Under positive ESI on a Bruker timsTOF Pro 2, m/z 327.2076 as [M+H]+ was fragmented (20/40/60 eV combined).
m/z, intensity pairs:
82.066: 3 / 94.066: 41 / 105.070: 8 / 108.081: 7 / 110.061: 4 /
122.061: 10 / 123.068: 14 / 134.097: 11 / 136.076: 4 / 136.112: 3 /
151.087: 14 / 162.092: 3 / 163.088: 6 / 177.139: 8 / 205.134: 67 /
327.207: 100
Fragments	205.134 C12H17N2O+, 123.068 C7H9NO+, 94.066 C6H8N+
Formula	C20H26N2O2
Smiles	Cn1ccc(CN2CCC(OCCc3ccccc3)CC2)cc1=O
